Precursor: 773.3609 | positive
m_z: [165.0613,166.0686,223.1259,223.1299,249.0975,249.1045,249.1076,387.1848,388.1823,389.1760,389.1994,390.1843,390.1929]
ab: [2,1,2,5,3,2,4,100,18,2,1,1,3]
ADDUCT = [2M+H]+
FORMULA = C20H26N4O2S
PRECURSOR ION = C40H53N8O4S2+
FRAGMENTS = 387.1848 C20H27N4O2S+
SMILES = COc1ccncc1CNC(=O)N1CCCC(c2nc3c(s2)CCCC3)C1
NAME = N-[(4-methoxypyridin-3-yl)methyl]-3-(4,5,6,7-tetrahydro-1,3-benzothiazol-2-yl)piperidine-1-carboxamide
INSTRUMENT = Bruker timsTOF Pro 2
COLLISION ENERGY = 40 eV
CCS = 271.9
